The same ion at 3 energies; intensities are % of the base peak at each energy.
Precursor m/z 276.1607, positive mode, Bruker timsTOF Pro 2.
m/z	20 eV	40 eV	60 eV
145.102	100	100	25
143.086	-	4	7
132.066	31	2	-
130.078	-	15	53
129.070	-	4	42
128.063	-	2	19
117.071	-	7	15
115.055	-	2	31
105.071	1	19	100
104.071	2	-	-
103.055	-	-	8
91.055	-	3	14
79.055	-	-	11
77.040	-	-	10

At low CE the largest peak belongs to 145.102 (C11H13+); by high CE, 105.071 (C8H9+) is largest.
1. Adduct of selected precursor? [M+H]+
2. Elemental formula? C16H21NO3
3. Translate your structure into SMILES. Cc1ccc2c(c1)C(NC(=O)C1(O)CCOC1)CCC2
